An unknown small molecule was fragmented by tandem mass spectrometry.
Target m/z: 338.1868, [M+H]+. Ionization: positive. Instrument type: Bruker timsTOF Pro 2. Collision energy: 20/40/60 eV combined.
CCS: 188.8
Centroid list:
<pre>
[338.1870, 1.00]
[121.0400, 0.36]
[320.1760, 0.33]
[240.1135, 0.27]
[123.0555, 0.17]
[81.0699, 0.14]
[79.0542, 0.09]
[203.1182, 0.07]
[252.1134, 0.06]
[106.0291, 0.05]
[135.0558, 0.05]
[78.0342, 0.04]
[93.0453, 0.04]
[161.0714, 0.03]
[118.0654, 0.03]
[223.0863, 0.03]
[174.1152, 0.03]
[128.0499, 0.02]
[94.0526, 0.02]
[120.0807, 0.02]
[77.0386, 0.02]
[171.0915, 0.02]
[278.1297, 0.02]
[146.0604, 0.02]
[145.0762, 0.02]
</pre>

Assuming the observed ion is [M+H]+, M is 338.1868 - 1.0073 = 337.1795 Da.
Got 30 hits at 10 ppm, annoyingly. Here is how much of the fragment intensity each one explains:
C20H23N3O2 +1.5 ppm, 100%
C17H24FN3O3 -1.9 ppm, 80%
C15H24ClN7 +4.0 ppm, 81%
C13H20FN9O +6.0 ppm, 100%
Tie-break: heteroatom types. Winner C20H23N3O2 (+1.5 ppm, RDBE 11); runner-up C13H20FN9O needs more element kinds.
Here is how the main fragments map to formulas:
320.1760 C20H22N3O+, loss of water (H2O)
240.1135 C14H14N3O+, loss of C6H10O
203.1182 C12H15N2O+, loss of C8H9NO
123.0555 C6H7N2O+, loss of C14H17NO
121.0400 C6H5N2O+, loss of C14H19NO
81.0699 C6H9+, loss of C14H15N3O2
79.0542 C6H7+, loss of C14H17N3O2
The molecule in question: 2-{[5-(2,3-dihydro-1H-indole-1-carbonyl)pyridin-2-yl]amino}cyclohexan-1-ol (C20H23N3O2), SMILES O=C(c1ccc(NC2CCCCC2O)nc1)N1CCc2ccccc21.
